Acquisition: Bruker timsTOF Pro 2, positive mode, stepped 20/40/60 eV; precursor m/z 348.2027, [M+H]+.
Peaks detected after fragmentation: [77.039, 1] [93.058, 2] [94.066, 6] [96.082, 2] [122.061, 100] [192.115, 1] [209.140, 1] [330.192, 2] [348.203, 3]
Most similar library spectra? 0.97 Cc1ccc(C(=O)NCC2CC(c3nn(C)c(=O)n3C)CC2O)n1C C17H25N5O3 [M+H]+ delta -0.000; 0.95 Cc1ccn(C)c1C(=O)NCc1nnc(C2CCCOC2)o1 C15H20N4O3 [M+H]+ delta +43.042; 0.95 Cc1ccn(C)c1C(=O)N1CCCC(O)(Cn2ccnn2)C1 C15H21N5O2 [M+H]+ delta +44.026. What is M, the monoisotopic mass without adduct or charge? 347.1957. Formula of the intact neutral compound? C17H25N5O3. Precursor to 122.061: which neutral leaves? C10H18N4O2. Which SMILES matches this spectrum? Cc1ccn(C)c1C(=O)NCC1CC(c2nn(C)c(=O)n2C)CC1O.
